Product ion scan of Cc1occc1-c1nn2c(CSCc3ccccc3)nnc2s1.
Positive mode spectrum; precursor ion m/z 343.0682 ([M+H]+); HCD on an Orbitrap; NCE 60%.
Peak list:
BEGIN PEAKS
125.0051 <11>
108.0440 <3>
91.0538 <100>
83.9898 <66>
65.0383 <3>
56.9790 <5>
END PEAKS
